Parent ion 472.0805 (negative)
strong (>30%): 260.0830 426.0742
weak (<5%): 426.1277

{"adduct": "[M+HCOO]-", "candidate_formulas": "C21H18FN3O2S2 (-0.4 ppm), C21H15F6NS (-1.5 ppm), C20H18Cl2F3N3 (-1.6 ppm), C11H20Cl2N9O3P (+4.5 ppm); 127 CHNOPSFCl formulas within 5 ppm", "formula": "C21H18FN3O2S2", "fragments": "426.0742 C21H17FN3O2S2-", "neutral_losses": "CH2O2 (formic acid from the adduct) to 426.0742", "smiles": "Cn1nc(-c2ccc(F)cc2)cc1C(=O)NCC(O)c1ccc(-c2cccs2)s1", "instrument": "Orbitrap ID-X", "collision_energy": "NCE 15"}
